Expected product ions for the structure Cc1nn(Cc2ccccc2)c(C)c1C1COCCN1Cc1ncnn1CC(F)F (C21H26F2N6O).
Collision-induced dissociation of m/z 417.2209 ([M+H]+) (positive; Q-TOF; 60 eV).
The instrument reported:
65.039 / 2
91.054 / 100 <C7H7+>
98.060 / 42 <C5H8NO+>
109.077 / 4 <C6H9N2+>
122.084 / 3
134.053 / 11 <C4H6F2N3+>
148.087 / 3 <C8H10N3+>
149.095 / 4
162.103 / 4
189.095 / 5 <C7H11F2N4+>
192.114 / 2 <C10H14N3O+>
199.124 / 3
Ion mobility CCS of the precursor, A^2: 192.6
